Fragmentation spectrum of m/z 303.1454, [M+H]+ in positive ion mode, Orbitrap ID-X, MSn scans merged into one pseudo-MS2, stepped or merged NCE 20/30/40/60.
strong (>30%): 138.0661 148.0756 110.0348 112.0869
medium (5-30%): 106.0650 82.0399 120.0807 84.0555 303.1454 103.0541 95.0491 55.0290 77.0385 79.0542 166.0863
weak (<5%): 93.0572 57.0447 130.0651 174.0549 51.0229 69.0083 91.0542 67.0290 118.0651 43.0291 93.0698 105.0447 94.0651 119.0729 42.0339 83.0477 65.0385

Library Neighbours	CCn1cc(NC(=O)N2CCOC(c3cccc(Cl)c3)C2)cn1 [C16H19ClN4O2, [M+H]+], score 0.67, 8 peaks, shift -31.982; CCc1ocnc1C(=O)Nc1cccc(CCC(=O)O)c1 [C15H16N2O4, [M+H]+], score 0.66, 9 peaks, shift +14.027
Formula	C15H18N4O3
Smiles	CCn1ccc(NC(=O)Nc2cccc(CCC(=O)O)c2)n1
